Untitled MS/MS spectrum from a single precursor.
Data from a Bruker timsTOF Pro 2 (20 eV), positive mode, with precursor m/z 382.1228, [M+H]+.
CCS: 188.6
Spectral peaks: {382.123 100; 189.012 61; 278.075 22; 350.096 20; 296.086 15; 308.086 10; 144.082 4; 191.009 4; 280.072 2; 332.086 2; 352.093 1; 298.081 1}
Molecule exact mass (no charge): 381.1147
Can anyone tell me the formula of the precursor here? C20H20N3O3S+
What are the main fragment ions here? 350.096 C19H16N3O2S+, 308.086 C17H14N3OS+, 296.086 C16H14N3OS+, 278.075 C16H12N3S+, 189.012 C9H5N2OS+
What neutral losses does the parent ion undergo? CH4O (methanol) to 350.096
Which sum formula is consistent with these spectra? C20H19N3O3S
What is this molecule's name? methyl 3-[N-(2-methylphenyl)-1-[2-(pyridin-2-yl)-1,3-thiazol-4-yl]formamido]propanoate
Best-matching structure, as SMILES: COC(=O)CCN(C(=O)c1csc(-c2ccccn2)n1)c1ccccc1C
